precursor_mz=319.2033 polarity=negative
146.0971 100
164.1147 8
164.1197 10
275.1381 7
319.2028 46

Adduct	[M-H]-
Formula	C18H28N2O3
Smiles	Cc1ccc(CN(CCO)C(=O)NC2CC(C)OC(C)C2)cc1
Instrument	Bruker timsTOF Pro 2
Collision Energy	20/40 eV combined
Ccs	185.1
